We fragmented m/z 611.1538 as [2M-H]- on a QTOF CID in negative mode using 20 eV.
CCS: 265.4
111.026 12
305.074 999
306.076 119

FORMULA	C15H12F2N2O3
FRAGMENTS	305.074 C15H11F2N2O3-
SMILES	c1cc(NC(=O)c2ccc(O)cc2F)cc(NC(C)=O)c1F
